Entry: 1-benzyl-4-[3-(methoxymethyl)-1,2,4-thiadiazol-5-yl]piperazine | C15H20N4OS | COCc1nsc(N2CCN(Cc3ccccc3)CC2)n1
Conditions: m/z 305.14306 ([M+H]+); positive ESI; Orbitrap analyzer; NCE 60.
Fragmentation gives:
91.05377 999 C7H7+
83.05991 101 C4H7N2+
109.06305 54
71.98981 40
65.03822 29 C5H5+
